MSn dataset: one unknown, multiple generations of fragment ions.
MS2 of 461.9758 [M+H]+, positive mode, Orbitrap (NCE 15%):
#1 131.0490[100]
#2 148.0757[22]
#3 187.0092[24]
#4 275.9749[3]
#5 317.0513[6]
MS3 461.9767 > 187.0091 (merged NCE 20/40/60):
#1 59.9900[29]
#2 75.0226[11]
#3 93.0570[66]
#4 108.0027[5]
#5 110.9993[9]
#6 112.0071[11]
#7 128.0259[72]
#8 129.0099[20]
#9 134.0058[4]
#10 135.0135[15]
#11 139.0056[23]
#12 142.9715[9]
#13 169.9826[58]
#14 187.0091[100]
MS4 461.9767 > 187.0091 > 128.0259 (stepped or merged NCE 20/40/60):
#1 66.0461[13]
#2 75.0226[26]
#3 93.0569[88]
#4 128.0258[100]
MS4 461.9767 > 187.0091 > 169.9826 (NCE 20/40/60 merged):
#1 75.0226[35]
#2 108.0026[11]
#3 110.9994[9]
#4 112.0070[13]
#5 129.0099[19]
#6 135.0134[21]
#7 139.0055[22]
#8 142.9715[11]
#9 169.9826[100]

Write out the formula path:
C18H16Cl4N3OS+ -(C11H8Cl3NO)-> C7H8ClN2S+ -(CHNS)-> C6H7ClN+
C18H16Cl4N3OS+ -(C11H8Cl3NO)-> C7H8ClN2S+ -(H3N)-> C7H5ClNS+
1. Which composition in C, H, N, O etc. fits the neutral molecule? C18H15Cl4N3OS
2. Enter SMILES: O=C(C=Cc1ccccc1)NC(NC(=S)Nc1ccc(Cl)cc1)C(Cl)(Cl)Cl
